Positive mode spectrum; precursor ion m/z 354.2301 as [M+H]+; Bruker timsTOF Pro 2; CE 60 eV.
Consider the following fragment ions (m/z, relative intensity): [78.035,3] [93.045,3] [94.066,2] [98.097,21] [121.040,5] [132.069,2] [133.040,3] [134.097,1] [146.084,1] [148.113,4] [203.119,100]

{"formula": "C20H27N5O", "smiles": "O=C(c1ccc(N2CCCCCC2)nc1)N1CCCC(c2ccn[nH]2)C1"}
